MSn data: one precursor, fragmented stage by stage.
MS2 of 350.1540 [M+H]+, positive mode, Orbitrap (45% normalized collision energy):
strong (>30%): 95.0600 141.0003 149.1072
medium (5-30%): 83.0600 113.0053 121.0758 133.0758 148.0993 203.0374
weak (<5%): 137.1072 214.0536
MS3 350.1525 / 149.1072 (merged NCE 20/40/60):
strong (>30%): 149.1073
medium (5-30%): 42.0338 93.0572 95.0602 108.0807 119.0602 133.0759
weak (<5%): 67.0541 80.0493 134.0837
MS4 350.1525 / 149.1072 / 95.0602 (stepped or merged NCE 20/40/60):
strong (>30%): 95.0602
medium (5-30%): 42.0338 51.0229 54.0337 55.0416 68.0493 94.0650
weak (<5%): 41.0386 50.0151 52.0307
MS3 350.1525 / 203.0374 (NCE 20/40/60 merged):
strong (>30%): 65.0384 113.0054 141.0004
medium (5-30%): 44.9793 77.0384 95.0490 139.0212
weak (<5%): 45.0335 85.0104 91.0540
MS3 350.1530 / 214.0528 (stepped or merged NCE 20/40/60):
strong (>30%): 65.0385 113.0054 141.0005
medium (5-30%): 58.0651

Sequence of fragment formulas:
C17H24N3O3S+, minus C8H11NO3S gives C9H13N2+, minus C4H6 gives C5H7N2+
C17H24N3O3S+, minus C8H12N2 gives C9H12NO3S+
{"formula": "C17H23N3O3S", "smiles": "Cn1cc(C2CCCN(S(=O)(=O)c3ccccc3OCC)C2)cn1"}
